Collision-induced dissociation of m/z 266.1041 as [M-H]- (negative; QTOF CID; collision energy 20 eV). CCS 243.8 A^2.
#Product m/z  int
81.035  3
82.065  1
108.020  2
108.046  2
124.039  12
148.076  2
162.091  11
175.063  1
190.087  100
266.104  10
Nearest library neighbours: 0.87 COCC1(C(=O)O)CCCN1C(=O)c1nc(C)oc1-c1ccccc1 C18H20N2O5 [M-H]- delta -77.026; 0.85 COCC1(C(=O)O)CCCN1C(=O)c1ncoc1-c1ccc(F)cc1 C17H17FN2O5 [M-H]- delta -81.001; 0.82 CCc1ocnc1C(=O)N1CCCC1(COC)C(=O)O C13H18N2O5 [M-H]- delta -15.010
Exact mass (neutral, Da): 267.1107
Give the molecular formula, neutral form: C13H17NO5
How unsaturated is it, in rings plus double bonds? 6
Inferred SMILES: COCC1(C(=O)O)CCCN1C(=O)c1occc1C
